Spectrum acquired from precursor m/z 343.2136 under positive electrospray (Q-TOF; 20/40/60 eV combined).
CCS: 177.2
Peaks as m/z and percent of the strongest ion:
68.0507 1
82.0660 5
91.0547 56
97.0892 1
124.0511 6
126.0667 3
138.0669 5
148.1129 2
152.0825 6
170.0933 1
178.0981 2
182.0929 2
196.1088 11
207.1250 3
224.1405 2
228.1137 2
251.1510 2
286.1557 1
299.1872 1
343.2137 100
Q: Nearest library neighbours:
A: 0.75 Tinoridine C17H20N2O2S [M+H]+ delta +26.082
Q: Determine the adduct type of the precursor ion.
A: [M+H]+
Q: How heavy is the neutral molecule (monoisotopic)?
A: 342.2056
Q: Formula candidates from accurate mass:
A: C19H26N4O2 (+2.2 ppm), C11H30N6O4S (+4.1 ppm), C14H27ClN8 (+4.7 ppm); 33 CHNOPSFCl formulas within 10 ppm
Q: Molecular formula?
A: C19H26N4O2
Q: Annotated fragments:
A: 196.1088 C9H14N3O2+; 152.0825 C7H10N3O+; 91.0547 C7H7+
Q: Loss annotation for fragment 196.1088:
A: C10H13N
Q: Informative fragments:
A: 91.0547 = benzyl/tropylium
Q: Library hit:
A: 2-{[6-(4-benzyl-6-methyl-1,4-diazepan-1-yl)pyrazin-2-yl]oxy}ethan-1-ol
Q: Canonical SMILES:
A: CC1CN(Cc2ccccc2)CCN(c2cncc(OCCO)n2)C1
